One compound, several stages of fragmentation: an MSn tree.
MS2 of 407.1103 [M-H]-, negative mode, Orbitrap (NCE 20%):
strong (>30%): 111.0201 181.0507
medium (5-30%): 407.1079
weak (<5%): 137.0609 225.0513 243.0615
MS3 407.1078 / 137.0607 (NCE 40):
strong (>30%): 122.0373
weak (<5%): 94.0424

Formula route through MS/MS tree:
C18H19N2O9-, minus C10H10N2O7 gives C8H9O2-
What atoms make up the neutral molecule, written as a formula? C18H20N2O9. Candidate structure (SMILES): COc1cc(O)cc(C)c1C(=O)OC1C(CO)OC(n2ccc(=O)[nH]c2=O)C1O. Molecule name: Kipukasin I.
